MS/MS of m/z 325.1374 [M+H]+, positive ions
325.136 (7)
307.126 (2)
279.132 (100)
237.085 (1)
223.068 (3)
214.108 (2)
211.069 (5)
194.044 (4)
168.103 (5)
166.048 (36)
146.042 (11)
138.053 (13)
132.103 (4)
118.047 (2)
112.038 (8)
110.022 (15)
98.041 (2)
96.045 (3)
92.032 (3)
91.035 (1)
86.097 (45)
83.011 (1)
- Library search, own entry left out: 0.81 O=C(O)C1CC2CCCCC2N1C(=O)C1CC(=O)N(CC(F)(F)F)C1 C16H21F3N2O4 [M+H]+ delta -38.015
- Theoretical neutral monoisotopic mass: 324.1297
- Possible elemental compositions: C15H23ClF2O3 (-0.8 ppm), C13H19F3N2O4 (+1.3 ppm), C18H25ClOS (-4.1 ppm), C12H17FN8S (+6.3 ppm); 50 CHNOPSFCl formulas within 10 ppm
- Candidate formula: C13H19F3N2O4
- What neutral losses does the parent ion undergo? CH2O2 (formic acid (or H2O + CO)) to 279.132
- Unsaturation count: 4
- Detected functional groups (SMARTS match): carboxylic acid; amide; lactam; trifluoromethyl
- 2D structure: CC(C)CC(NC(=O)C1CC(=O)N(CC(F)(F)F)C1)C(=O)O
- What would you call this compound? (2S)-4-methyl-2-{[5-oxo-1-(2,2,2-trifluoroethyl)pyrrolidin-3-yl]formamido}pentanoic acid
- Which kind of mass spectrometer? Bruker timsTOF Pro 2
- CE: stepped 20/40/60 eV
- CCS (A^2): 176.3
